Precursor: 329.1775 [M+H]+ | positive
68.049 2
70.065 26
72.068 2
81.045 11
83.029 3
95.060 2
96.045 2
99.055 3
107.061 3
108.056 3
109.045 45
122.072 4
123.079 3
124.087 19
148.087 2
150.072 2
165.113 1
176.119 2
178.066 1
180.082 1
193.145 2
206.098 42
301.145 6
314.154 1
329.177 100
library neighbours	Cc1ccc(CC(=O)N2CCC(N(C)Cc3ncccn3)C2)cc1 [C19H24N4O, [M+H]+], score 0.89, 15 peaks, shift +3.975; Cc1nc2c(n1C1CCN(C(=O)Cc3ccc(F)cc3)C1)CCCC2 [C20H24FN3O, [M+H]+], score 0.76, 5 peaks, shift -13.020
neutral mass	328.1699
candidate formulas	C18H21FN4O (+0.9 ppm), C13H21F5N4 (+4.8 ppm), C19H30Cl2 (-6.8 ppm), C12H26ClFN4O3 (+7.5 ppm), C13H28O9 (-9.5 ppm); 40 CHNOPSFCl formulas within 10 ppm
formula	C18H21FN4O
precursor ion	C18H22FN4O+
fragments	206.098 C12H13FNO+, 124.087 C6H10N3+, 109.045 C7H6F+, 81.045 C4H5N2+, 70.065 C4H8N+
name	2-(3-fluorophenyl)-1-(3-{methyl[(pyrimidin-2-yl)methyl]amino}pyrrolidin-1-yl)ethan-1-one
smiles	CN(Cc1ncccn1)C1CCN(C(=O)Cc2cccc(F)c2)C1
instrument	Bruker timsTOF Pro 2
collision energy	20/40/60 eV combined
ccs	169.9
